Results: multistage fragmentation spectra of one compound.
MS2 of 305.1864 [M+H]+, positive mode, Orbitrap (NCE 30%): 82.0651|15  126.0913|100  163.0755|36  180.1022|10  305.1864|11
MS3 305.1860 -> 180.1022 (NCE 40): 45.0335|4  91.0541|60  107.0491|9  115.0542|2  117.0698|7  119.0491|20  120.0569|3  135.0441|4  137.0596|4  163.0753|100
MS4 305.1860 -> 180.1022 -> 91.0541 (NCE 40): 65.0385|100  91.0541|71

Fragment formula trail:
C17H25N2O3+ -(C7H11NO)-> C10H14NO2+ -(C3H7NO2)-> C7H7+
- So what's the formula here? C17H24N2O3
- In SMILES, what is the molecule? O=C(CCC1CCNC1)NCCc1ccc2c(c1)OCCO2
